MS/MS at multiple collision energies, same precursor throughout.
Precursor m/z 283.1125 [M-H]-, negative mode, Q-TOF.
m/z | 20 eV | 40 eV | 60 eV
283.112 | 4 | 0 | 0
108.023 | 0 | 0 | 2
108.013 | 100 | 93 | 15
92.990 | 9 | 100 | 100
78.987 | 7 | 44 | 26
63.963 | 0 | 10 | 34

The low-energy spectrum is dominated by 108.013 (C2H6NO2S-), the high-energy spectrum by 92.990 (CH3NO2S-).
Based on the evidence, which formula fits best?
C13H20N2O3S
Connectivity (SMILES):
c1ccc(C(CCC)NC(=O)CS(=O)(=O)NC)cc1
